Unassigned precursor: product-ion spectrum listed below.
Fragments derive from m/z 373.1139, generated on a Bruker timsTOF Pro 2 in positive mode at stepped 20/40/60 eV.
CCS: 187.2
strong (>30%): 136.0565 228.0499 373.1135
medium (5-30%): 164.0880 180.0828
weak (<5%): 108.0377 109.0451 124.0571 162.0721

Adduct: [M+H]+
Neutral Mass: 372.1056
Precursor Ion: C18H18FN4O2S+
Fragments: 228.0499 C10H11FNO2S+; 164.0880 C10H11FN+; 162.0721 C10H9FN+; 136.0565 C8H7FN+; 109.0451 C7H6F+
Diagnostic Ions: 109.0451 = fluorobenzyl
Formula: C18H17FN4O2S
Rdbe: 12
Groups: aniline nitrogen, sulfonamide, benzene ring, pyrimidine, aryl fluoride
Smiles: O=S1(=O)CCCN1c1ccc(CNc2ncnc3ccccc23)cc1F
